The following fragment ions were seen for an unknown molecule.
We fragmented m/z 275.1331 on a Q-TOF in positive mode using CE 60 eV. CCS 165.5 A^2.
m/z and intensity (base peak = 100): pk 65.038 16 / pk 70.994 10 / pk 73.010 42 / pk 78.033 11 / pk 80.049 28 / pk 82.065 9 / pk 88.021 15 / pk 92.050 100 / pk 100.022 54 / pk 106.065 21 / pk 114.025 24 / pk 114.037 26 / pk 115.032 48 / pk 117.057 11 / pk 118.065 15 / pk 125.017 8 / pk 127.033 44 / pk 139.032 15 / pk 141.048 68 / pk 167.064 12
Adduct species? [M+H]+. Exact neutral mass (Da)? 274.1252. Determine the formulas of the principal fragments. 141.048 C6H9N2S+; 127.033 C5H7N2S+; 115.032 C4H7N2S+; 100.022 C4H6NS+; 92.050 C6H6N+. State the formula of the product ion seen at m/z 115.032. C4H7N2S+. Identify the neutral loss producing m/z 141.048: C8H10N2. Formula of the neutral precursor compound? C14H18N4S. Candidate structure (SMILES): Cc1csc(N2CCN(Cc3ccccn3)CC2)n1.
